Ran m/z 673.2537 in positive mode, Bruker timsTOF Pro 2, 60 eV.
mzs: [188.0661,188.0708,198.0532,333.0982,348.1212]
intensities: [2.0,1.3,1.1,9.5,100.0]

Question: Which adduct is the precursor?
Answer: [2M+Na]+
Question: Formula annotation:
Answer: C19H19NO4
Question: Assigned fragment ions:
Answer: 348.1212 C19H19NNaO4+
Question: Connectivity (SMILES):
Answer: O=C(c1cc2ccccc2o1)N(C)Cc1cccc(OC)c1OC
